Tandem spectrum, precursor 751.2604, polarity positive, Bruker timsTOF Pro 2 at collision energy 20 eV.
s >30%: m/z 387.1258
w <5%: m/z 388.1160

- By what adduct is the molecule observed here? [2M+Na]+
- Determine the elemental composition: C20H20N4OS
- Formula, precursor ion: C40H40N8NaO2S2+
- What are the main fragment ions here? 387.1258 C20H20N4NaOS+
